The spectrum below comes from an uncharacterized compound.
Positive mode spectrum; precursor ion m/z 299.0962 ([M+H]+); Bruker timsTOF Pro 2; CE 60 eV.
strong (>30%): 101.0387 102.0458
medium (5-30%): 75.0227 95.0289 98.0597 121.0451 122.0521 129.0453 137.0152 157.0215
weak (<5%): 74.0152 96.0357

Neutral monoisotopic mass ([M+H]+): 299.0962 - 1.0073 = 298.0889 Da
Against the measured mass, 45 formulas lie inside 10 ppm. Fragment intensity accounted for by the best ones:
C14H16ClFN2O2 +1.6 ppm, 100%
C13H16FN2O3P +2.2 ppm, 100%
C12H12F2N4O3 +3.9 ppm, 100%
C8H11FN10S +5.5 ppm, 100%
C15H11FN4O2 +7.8 ppm, 100%
C12H12F2N4O3 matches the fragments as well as C14H16ClFN2O2; still, the formula is C14H16ClFN2O2 (+1.6 ppm, RDBE 7).
Which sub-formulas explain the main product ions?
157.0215 C8H7ClF+, loss of C6H10N2O2
137.0152 C8H6Cl+, loss of C6H11FN2O2
122.0521 C8H7F+, loss of C6H10ClN2O2
121.0451 C8H6F+, loss of C6H11ClN2O2
101.0387 C8H5+, loss of C6H12ClFN2O2
98.0597 C5H8NO+, loss of C9H9ClFNO
75.0227 C6H3+, loss of C8H14ClFN2O2
The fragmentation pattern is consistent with CC(NC(=O)C1CCCC(=O)N1)c1ccc(F)cc1Cl, formula C14H16ClFN2O2.
